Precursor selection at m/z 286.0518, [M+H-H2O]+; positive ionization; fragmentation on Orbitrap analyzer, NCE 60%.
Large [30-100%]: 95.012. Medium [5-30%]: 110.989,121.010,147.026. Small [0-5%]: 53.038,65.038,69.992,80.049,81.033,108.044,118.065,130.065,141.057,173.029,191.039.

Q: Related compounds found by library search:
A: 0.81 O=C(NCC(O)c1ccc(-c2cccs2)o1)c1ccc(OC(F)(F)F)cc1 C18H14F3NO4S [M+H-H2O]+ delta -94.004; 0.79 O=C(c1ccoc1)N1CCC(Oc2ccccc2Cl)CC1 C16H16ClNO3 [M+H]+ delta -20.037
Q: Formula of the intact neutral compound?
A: C15H13NO4S
Q: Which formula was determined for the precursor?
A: C15H12NO3S+
Q: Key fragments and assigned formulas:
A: 147.026 C9H7S+; 121.010 C7H5S+; 95.012 C5H3O2+
Q: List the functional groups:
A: amide, alcohol, furan, thiophene
Q: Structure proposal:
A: O=C(NCC(O)c1ccc(-c2cccs2)o1)c1ccco1
